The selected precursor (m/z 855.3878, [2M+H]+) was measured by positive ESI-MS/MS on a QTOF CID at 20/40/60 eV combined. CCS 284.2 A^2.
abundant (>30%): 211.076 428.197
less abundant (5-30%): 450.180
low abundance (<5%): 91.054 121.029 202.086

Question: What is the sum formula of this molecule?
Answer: C26H25N3O3
Question: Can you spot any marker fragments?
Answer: 91.054 = benzyl/tropylium
Question: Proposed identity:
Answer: 1-{1-[3-(benzyloxy)benzoyl]piperidin-4-yl}-2,3-dihydro-1H-1,3-benzodiazol-2-one
Question: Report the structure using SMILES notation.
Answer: O=C(c1cccc(OCc2ccccc2)c1)N1CCC(n2c(=O)[nH]c3ccccc32)CC1
